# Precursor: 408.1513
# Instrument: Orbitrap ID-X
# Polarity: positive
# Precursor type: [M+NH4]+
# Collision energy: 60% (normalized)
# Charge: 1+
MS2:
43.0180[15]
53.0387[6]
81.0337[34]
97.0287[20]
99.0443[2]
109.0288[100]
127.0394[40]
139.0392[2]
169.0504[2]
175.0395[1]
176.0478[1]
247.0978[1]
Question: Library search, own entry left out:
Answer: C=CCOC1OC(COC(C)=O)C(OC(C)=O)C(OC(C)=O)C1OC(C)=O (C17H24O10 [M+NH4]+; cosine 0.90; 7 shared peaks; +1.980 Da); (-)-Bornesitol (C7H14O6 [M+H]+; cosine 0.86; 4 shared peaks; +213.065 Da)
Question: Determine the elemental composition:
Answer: C16H22O11
Question: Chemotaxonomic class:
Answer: Organic acids and derivatives > Carboxylic acids and derivatives
Question: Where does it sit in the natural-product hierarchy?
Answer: Carbohydrates > Saccharides > Disaccharides
Question: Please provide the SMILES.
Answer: CC(=O)OCC1OC(OC(C)=O)C(OC(C)=O)C(OC(C)=O)C1OC(C)=O
Question: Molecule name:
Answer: beta-D-Glucose pentaacetate
Question: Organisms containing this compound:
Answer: Wendlandia tinctoria
